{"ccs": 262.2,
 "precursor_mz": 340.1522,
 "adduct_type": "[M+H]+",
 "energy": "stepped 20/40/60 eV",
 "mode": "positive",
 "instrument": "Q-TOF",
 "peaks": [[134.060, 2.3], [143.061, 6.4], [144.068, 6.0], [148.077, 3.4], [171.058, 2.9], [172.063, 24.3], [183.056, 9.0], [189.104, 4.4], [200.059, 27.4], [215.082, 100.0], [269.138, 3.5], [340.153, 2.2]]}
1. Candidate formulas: C13H26FN3O2S2 (-0.4 ppm), C11H20F3N7S (-1.1 ppm), C16H17N7O2 (+1.6 ppm), C15H22ClN5O2 (-3.8 ppm); 50 CHNOPSFCl formulas within 10 ppm
2. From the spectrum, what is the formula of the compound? C16H17N7O2
3. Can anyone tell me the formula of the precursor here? C16H18N7O2+
4. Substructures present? amide, methoxy, benzene ring, pyrazole
5. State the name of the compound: 1-(2-methoxyphenyl)-5-methyl-N-[1-(1H-1,2,3,4-tetrazol-5-yl)cyclopropyl]-1H-pyrazole-4-carboxamide
6. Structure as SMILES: COc1ccccc1-n1ncc(C(=O)NC2(c3nnn[nH]3)CC2)c1C
